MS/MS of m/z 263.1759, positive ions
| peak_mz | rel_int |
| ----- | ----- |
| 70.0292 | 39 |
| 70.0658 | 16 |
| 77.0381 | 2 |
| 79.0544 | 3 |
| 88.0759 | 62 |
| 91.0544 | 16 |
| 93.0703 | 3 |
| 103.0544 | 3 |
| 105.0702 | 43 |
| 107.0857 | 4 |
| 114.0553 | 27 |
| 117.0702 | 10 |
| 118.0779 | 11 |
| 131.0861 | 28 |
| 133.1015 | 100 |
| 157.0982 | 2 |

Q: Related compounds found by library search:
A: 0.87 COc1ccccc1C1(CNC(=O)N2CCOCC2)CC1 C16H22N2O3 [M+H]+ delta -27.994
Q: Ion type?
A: [M+H]+
Q: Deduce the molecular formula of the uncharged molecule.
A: C15H22N2O2
Q: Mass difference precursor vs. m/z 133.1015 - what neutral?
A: C5H10N2O2
Q: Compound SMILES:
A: Cc1ccc(CCNC(=O)N2CCOCC2)c(C)c1
Q: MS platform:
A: Bruker timsTOF Pro 2
Q: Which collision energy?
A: 40 eV
Q: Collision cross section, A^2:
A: 159.9
